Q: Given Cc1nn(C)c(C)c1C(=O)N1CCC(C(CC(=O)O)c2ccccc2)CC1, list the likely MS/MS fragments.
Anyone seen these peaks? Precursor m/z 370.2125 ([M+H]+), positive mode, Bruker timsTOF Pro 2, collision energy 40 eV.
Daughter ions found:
<pre>
79.0545; 7
107.0498; 40
112.0765; 2
129.0709; 15
137.0719; 100
142.0781; 4
143.0862; 5
149.0601; 2
155.0854; 3
157.1021; 21
172.1124; 3
200.1075; 6
370.2113; 3
</pre>
